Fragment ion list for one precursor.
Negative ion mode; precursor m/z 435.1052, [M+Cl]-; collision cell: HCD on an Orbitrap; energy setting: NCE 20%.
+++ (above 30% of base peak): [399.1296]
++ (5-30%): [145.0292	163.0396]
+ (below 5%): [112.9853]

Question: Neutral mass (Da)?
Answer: 400.1369
Question: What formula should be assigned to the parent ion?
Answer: C18H24ClO10-
Question: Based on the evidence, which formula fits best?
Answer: C18H24O10
Question: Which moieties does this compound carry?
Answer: ester; phenol; alcohol; glycoside; benzene ring
Question: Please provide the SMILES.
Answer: O=C(C=Cc1ccc(O)cc1)OC(CO)COC1OC(CO)C(O)C(O)C1O
Question: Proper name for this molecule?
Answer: Regaloside H
Question: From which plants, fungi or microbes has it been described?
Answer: Lilium pensylvanicum, Lilium mackliniae and others
